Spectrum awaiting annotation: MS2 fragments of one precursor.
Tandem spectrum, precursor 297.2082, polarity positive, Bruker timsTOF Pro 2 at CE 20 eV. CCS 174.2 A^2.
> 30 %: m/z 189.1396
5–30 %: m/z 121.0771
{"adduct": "[M+H]+", "neutral_mass": "296.2001", "precursor_ion": "C18H25N4+", "fragments": "189.1396 C12H17N2+; 121.0771 C7H9N2+", "formula": "C18H24N4", "rdbe": "9", "groups": "secondary amine, pyridine, pyrazole", "smiles": "c1cncc(CNC2CCCc3cn(C4CCCC4)nc32)c1", "name": "2-cyclopentyl-N-[(pyridin-3-yl)methyl]-4,5,6,7-tetrahydro-2H-indazol-7-amine"}
